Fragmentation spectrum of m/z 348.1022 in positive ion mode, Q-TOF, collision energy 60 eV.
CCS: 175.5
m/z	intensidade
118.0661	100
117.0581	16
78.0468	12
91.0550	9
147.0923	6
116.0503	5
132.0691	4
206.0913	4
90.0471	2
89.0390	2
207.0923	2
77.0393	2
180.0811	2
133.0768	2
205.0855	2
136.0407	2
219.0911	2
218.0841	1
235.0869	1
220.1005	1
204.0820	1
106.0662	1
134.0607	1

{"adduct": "[M+H]+", "formula": "C16H17N3O4S", "smiles": "CNS(=O)(=O)c1ccc2c(c1)N(Cc1ccccc1[N+](=O)[O-])CC2"}
